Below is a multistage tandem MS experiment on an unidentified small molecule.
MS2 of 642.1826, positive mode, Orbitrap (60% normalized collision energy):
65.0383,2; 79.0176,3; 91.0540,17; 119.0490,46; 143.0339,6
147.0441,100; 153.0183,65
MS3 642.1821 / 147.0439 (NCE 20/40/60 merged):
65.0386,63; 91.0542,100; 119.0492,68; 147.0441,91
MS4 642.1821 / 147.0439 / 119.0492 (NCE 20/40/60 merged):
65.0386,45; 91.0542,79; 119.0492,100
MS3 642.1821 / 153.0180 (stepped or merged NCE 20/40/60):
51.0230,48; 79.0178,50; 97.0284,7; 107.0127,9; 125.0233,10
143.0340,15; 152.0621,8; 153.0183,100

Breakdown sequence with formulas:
C31H32NO14+, minus C22H25NO12 gives C9H7O2+, minus CO gives C8H7O+
C31H32NO14+, minus C24H27NO10 gives C7H5O4+
- The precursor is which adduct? [M+NH4]+
- Formula: C31H28O14
- Annotation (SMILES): C(=CC(=O)OC1C(OC(=O)c2cc(O)c(O)c(O)c2)OC(COC(=O)C=Cc2ccc(O)cc2)C(O)C1O)c1ccc(O)cc1
